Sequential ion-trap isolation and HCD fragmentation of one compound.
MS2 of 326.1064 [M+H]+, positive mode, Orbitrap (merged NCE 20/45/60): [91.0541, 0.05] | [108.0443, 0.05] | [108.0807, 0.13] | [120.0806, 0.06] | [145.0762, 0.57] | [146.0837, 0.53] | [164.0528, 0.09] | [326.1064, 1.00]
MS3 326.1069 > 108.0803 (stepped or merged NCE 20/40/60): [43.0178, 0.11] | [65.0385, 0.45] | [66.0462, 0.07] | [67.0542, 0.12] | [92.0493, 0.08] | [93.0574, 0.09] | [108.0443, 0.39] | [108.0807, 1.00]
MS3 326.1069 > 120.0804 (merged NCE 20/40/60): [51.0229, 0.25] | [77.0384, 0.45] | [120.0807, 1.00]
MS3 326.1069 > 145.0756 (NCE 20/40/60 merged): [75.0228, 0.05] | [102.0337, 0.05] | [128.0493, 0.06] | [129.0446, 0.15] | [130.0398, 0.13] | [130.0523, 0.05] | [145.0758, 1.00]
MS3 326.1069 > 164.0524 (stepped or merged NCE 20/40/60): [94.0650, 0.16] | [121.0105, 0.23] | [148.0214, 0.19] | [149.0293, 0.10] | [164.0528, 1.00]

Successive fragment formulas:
C16H16N5OS+ -(C9H6N4OS)-> C7H10N+
C16H16N5OS+ -(C8H6N4OS)-> C8H10N+
Q: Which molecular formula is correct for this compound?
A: C16H15N5OS
Q: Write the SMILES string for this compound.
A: Cc1occc1-c1nnc2sc(-c3cccc(N(C)C)c3)nn12
